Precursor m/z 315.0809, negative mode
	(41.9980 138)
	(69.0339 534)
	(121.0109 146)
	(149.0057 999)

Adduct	[M-H]-
Candidate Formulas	C16H16N2O3S (0.0 ppm), C8H18ClFN6O2S (-0.9 ppm), C12H20F3O2PS (+2.5 ppm); 33 CHNOPSFCl formulas within 5 ppm
Formula	C16H16N2O3S
Groups	amide, furan, thiophene
Smiles	c1(-c2csc(CNC(=O)Cc3c(C)noc3C)c2)ccco1
Instrument	Orbitrap ID-X
Collision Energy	60% (normalized)
